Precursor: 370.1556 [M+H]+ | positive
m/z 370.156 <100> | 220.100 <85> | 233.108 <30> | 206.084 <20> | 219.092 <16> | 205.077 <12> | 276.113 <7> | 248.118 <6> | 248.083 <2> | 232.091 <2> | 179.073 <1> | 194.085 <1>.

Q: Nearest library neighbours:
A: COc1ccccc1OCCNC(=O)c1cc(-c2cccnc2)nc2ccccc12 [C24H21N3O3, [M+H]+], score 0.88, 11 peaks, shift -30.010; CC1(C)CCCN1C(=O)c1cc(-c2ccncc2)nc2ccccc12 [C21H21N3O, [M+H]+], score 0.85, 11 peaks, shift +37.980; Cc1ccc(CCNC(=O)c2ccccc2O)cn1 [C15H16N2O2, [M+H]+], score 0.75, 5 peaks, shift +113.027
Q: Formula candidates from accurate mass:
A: C23H19N3O2 (+1.6 ppm), C16H29Cl2NO4 (+2.6 ppm), C15H24ClN7S (-5.2 ppm), C15H20FN5O5 (+9.4 ppm); 76 CHNOPSFCl formulas within 10 ppm
Q: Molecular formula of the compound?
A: C23H19N3O2
Q: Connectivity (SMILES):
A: O=C(NCCOc1ccccc1)c1cc(-c2ccncc2)nc2ccccc12
Q: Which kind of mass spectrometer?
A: Bruker timsTOF Pro 2
Q: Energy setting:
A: 20/40/60 eV combined
Q: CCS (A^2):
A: 194.3
